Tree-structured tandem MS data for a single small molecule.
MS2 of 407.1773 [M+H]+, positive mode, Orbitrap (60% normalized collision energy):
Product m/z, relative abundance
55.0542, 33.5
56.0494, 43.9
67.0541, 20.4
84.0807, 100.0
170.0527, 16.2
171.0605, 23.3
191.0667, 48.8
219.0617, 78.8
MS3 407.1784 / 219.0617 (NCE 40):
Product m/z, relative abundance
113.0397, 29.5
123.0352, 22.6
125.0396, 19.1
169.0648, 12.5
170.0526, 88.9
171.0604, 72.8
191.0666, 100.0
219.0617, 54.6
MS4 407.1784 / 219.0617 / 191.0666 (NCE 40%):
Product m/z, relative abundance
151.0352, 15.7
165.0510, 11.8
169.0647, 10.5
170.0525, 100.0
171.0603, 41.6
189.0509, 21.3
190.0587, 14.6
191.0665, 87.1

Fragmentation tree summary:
C21H25F2N2O4+, minus C8H16N2O3 gives C13H9F2O+, minus CO gives C12H9F2+
FORMULA	C21H24F2N2O4
SMILES	O=C(NCc1ccc(Oc2ccccc2F)c(F)c1)N1CCC(OCCO)CC1
